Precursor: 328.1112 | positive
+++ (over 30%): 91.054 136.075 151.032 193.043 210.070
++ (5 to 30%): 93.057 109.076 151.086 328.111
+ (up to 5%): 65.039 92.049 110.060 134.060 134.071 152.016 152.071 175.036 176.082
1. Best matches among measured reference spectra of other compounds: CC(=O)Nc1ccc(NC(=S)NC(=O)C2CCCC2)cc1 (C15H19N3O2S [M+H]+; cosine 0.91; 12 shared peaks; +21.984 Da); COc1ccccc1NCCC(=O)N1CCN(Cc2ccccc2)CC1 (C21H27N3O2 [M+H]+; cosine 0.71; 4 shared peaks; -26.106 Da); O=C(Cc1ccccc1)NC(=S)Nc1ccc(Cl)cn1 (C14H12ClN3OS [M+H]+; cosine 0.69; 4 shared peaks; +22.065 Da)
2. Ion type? [M+H]+
3. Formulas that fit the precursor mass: C17H17N3O2S (-0.7 ppm), C13H20ClF2NO4 (-3.0 ppm), C19H18ClNO2 (+4.0 ppm), C10H14FN9OS (+4.0 ppm), C14H18FN3O3S (-4.2 ppm); 29 CHNOPSFCl formulas within 5 ppm
4. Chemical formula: C17H17N3O2S
5. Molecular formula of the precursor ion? C17H18N3O2S+
6. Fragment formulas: 210.070 C9H12N3OS+; 193.043 C9H9N2OS+; 151.086 C8H11N2O+; 151.032 C7H7N2S+; 136.075 C8H10NO+; 109.076 C6H9N2+; 93.057 C6H7N+; 91.054 C7H7+
7. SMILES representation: CC(=O)Nc1cccc(NC(=S)NC(=O)Cc2ccccc2)c1
8. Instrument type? Orbitrap ID-X
9. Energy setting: stepped or merged NCE 15/20/60
